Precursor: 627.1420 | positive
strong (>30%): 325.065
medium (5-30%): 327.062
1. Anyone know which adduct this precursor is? [2M+Na]+
2. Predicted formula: C12H18N2O3S2
3. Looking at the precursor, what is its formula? C24H36N4NaO6S4+
4. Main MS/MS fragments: 325.065 C12H18N2NaO3S2+
5. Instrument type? Bruker timsTOF Pro 2
6. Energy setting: 40 eV
7. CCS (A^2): 241.2
